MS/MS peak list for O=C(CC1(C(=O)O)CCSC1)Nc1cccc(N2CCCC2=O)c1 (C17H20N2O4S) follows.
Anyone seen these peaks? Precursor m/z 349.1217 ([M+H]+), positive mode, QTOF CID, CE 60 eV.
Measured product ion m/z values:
mass,Abund,label
85.0120,100,C4H5S+
92.0511,17,C6H6N+
99.0280,80,C5H7S+
109.0778,18,
121.0769,32,C7H9N2+
130.0657,13,C9H8N+
130.0698,18,C6H12NS+
143.0729,34,C10H9N+
159.0926,22,C10H11N2+
160.0765,30,C10H10NO+
177.1028,80,C10H13N2O+
203.0812,15,C11H11N2O2+
Collision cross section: 178.9
